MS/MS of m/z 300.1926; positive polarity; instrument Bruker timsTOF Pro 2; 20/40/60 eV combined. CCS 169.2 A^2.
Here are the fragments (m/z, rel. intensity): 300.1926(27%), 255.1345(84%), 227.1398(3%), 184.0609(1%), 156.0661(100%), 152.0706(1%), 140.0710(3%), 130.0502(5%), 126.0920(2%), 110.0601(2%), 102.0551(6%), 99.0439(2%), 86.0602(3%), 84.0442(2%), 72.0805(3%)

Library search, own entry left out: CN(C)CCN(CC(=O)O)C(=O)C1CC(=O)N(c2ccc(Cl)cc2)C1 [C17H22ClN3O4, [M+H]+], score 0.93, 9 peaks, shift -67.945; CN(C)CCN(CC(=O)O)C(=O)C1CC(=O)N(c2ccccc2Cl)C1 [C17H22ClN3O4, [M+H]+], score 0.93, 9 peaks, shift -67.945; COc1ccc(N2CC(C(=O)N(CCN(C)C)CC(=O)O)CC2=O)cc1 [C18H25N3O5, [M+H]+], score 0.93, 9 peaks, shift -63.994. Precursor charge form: [M+H]+. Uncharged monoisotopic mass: 299.1845. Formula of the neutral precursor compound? C14H25N3O4. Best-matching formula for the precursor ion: C14H26N3O4+. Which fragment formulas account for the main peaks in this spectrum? 255.1345 C12H19N2O4+, 227.1398 C11H19N2O3+, 156.0661 C7H10NO3+, 140.0710 C7H10NO2+, 130.0502 C5H8NO3+, 102.0551 C4H8NO2+. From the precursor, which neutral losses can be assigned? C2H7N (dimethylamine or ethylamine) to 255.1345. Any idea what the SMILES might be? CC(C)N1CC(C(=O)N(CCN(C)C)CC(=O)O)CC1=O.
